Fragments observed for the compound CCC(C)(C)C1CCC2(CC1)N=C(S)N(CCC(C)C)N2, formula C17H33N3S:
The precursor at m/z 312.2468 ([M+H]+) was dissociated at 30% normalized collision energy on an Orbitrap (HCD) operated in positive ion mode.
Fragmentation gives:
- big peaks (above 30% of base peak): 71.0853 [C5H11+] 168.1747 [C11H22N+]
- mid-size peaks (5-30%): 43.0542 [C3H7+] 69.0696 [C5H9+] 77.0166 89.0166 [C2H5N2S+] 96.0806 [C6H10N+] 145.0793 [C6H13N2S+] 147.0949 [C6H15N2S+] 166.1589 [C11H20N+] 200.1466 [C11H22NS+] 312.2468 [C17H34N3S+]
